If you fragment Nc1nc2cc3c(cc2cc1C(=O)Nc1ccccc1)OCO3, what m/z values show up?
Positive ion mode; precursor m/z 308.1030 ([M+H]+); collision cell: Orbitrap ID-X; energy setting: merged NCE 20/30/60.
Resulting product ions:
104.0490: I = 4 "C7H6N+", 157.0392: I = 5 "C9H5N2O+", 160.0389: I = 91, 187.0499: I = 5 "C10H7N2O2+", 215.0451: I = 100 "C11H7N2O3+"
308.1029: I = 48 "C17H14N3O3+"
